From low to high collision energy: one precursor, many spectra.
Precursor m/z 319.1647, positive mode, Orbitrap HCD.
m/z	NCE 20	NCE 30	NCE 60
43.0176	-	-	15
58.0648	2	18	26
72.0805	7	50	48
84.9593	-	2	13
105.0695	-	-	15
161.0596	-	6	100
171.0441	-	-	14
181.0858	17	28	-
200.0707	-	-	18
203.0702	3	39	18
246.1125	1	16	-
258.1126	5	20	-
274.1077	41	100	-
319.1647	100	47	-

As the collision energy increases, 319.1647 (C17H23N2O4+) gives way to 161.0596 (C10H9O2+) as the dominant ion.
Question: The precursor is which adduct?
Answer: [M+H]+
Question: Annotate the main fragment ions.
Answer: 274.1077 C15H16NO4+; 258.1126 C15H16NO3+; 246.1125 C14H16NO3+; 203.0702 C12H11O3+; 200.0707 C12H10NO2+; 171.0441 C11H7O2+; 161.0596 C10H9O2+; 105.0695 C8H9+
Question: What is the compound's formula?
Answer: C17H22N2O4
Question: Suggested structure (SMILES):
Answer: COc1ccccc1C1C(C(C)=O)=C(O)C(=O)N1CCN(C)C
